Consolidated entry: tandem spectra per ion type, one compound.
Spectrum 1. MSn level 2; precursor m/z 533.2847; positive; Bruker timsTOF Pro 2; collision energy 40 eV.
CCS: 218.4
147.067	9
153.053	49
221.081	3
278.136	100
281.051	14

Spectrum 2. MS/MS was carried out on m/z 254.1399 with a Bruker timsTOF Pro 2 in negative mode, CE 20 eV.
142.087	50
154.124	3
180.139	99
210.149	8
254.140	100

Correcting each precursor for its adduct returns 255.1477 from 533.2847 as [2M+Na]+; 255.1472 from 254.1399 as [M-H]-.
What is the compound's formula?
C13H21NO4
Fragmentation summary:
from the [M-H]- precursor, 210.149 C12H20NO2-; 180.139 C11H18NO-; 154.124 C9H16NO-; 142.087 C7H12NO2-
Q: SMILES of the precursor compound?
CC1CCCN(C(=O)C2CCCOC2)C1C(=O)O
